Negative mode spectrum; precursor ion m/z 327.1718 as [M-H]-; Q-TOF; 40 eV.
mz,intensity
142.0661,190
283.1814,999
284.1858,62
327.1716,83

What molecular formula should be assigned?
C19H24N2O3
Peak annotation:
283.1814 C18H23N2O-; 142.0661 C10H8N-
Annotated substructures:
carboxylic acid, tertiary amine, benzene ring, indole, piperidine
Enter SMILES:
O=C(O)c1ccc2[nH]cc(C3CCN(CC4CCCO4)CC3)c2c1
